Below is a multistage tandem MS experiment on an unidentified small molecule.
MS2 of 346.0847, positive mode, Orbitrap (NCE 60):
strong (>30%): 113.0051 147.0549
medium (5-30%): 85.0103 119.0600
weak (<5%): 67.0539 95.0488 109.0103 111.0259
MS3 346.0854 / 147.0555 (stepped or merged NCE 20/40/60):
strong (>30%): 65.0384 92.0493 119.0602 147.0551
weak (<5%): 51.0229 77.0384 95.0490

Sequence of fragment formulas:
C16H16N3O4S+, minus C8H9NO3S gives C8H7N2O+
1. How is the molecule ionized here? [M+H]+
2. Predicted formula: C16H15N3O4S
3. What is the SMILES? O=C(O)CC(NC(=O)Cn1c(=O)[nH]c2ccccc21)c1cccs1
